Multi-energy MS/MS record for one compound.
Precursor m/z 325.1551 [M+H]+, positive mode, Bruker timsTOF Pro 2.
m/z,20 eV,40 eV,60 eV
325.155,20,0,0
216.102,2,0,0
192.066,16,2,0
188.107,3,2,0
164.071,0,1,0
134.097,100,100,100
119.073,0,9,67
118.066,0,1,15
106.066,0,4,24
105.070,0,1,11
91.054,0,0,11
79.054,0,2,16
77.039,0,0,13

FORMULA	C19H20N2O3
SMILES	CCc1ccc(N2CC(C(=O)Nc3ccc(O)cc3)CC2=O)cc1
